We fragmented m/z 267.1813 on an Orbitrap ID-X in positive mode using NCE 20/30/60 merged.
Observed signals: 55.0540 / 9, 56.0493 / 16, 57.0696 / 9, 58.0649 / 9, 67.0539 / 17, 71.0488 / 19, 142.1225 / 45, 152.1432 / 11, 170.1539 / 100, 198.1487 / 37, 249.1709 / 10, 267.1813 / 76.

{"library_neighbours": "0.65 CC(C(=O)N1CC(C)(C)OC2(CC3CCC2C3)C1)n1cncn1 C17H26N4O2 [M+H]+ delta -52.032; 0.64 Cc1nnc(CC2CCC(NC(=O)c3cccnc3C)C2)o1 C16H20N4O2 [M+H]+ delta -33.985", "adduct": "[M+H]+", "formula": "C13H22N4O2", "precursor_ion": "C13H23N4O2+", "fragments": "198.1487 C11H20NO2+, 170.1539 C10H20NO+, 142.1225 C8H16NO+, 71.0488 C4H7O+, 67.0539 C5H7+", "diagnostic_ions": "57.0696 = butyl cation", "smiles": "C(=O)(C(C)n1cncn1)N1CCCC1(CO)CCC"}
